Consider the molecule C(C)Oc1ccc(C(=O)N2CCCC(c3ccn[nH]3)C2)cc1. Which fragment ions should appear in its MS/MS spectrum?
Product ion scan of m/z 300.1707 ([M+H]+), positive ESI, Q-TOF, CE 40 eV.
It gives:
m/z:93.034 h:10 / m/z:121.029 h:100 /
m/z:149.060 h:52
Collision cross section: 172.2
